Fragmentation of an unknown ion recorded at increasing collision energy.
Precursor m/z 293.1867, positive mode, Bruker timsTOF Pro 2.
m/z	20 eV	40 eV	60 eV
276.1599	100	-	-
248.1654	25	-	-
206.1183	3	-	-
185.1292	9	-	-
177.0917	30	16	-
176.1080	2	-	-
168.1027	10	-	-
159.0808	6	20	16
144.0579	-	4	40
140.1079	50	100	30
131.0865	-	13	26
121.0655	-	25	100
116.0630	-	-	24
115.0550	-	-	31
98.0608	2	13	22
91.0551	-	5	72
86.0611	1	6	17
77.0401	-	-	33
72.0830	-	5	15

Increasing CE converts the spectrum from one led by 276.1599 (C16H22NO3+) to one led by 121.0655 (C8H9O+).
1. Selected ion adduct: [M+H]+
2. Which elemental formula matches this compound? C16H24N2O3
3. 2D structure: C(=O)(CCCOc1ccccc1C)NCC(C)(C)C(N)=O
